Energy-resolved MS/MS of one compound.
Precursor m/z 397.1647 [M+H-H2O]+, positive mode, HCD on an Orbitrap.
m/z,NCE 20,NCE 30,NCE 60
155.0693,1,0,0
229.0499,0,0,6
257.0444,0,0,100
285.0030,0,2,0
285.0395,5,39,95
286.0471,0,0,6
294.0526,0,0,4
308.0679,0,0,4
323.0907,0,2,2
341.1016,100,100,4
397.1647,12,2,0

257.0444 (C14H9O5+) becomes the base peak at high energy, while 341.1016 (C19H17O6+) holds that role at low energy.
Label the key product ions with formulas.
341.1016 C19H17O6+; 285.0395 C15H9O6+; 257.0444 C14H9O5+
Which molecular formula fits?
C23H26O7
State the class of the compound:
Organoheterocyclic compounds > Benzopyrans
Biosynthetic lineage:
Shikimates and Phenylpropanoids / Xanthones
Enter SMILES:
CC(C)=CCc1c(O)cc2oc3cc(O)c(O)c(CCC(C)(C)O)c3c(=O)c2c1O
What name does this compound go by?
Garcinone C
